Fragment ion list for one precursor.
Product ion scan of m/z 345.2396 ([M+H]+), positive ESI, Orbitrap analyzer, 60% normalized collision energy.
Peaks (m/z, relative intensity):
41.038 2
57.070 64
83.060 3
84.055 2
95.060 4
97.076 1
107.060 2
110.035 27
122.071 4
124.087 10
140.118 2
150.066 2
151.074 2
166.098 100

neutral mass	344.2325
precursor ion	C18H29N6O+
fragments	166.098 C8H12N3O+, 124.087 C6H10N3+, 57.070 C4H9+
diagnostic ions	57.070 = butyl cation
formula	C18H28N6O
rdbe	8
groups	urea; pyrazole; pyrimidine
smiles	Cc1nccc(CNC(=O)Nc2cc(C(C)(C)C)nn2C(C)(C)C)n1
